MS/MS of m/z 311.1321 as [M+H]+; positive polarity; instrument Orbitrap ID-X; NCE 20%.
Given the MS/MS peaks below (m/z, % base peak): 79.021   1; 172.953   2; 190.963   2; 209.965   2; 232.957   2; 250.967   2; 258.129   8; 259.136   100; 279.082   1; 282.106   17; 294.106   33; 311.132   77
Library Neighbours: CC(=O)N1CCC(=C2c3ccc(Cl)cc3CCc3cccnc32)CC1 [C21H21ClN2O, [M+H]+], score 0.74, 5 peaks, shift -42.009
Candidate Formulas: C16H20ClFN2O (0.0 ppm), C6H18ClF3N8O (+1.3 ppm), C14H16F2N4O2 (+2.2 ppm), C19H19ClN2 (+3.7 ppm); 18 CHNOPSFCl formulas within 5 ppm
Formula: C19H19ClN2
Fragments: 294.106 C19H17ClN+, 282.106 C18H17ClN+, 259.136 C19H17N+, 258.129 C19H16N+
Class: Benzocycloheptapyridines
Smiles: Clc1ccc2c(c1)CCc1cccnc1C2=C1CCNCC1
Name: Desloratadine
